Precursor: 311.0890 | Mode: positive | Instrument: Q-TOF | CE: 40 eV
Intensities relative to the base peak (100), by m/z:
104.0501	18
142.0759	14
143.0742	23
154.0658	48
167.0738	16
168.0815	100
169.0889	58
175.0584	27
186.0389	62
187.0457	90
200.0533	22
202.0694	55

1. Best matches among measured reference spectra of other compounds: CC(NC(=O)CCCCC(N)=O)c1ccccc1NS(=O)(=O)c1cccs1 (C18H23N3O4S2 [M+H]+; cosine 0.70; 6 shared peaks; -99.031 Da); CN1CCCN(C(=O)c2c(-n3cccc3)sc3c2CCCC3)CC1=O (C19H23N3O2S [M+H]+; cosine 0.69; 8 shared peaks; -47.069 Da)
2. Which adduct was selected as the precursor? [M+H]+
3. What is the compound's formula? C14H18N2O2S2
4. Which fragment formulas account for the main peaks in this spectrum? 104.0501 C7H6N+
5. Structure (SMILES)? s1c(C)ccc1S(=O)(=O)Nc1cccc(CN(C)C)c1
6. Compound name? N-{3-[(dimethylamino)methyl]phenyl}-5-methylthiophene-2-sulfonamide
